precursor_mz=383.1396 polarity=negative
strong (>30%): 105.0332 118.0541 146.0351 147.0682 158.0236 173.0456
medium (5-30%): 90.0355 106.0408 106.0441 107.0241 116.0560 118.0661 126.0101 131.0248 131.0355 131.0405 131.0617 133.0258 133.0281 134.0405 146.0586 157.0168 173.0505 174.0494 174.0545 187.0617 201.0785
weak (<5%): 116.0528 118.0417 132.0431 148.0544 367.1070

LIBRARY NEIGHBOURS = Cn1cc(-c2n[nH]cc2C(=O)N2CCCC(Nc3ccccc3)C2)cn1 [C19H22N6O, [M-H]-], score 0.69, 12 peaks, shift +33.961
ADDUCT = [M-H]-
FORMULA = C19H21ClN6O
FRAGMENTS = 201.0785 C10H9N4O-, 187.0617 C9H7N4O-, 147.0682 C7H7N4-, 146.0351 C7H4N3O-, 131.0617 C8H7N2-, 118.0661 C8H8N-, 106.0408 C5H4N3-, 90.0355 C6H4N-
SMILES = Cn1cc(-c2n[nH]cc2C(=O)N2CCCN(c3ccccc3Cl)CC2)cn1
INSTRUMENT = Bruker timsTOF Pro 2
COLLISION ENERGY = 60 eV
CCS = 192.3
